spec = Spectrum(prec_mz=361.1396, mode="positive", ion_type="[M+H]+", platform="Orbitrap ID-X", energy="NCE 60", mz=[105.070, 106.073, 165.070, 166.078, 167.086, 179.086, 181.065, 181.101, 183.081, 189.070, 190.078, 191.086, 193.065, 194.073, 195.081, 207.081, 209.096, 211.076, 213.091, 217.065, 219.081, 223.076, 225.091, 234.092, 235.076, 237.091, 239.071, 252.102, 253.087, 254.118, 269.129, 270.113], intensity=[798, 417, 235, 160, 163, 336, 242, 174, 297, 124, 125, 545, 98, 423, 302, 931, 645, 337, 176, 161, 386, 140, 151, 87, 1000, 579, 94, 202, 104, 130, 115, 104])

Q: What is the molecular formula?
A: C18H20N2O6
Q: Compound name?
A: L,L-dityrosine
Q: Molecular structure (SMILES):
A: NC(Cc1ccc(O)c(-c2cc(CC(N)C(=O)O)ccc2O)c1)C(=O)O
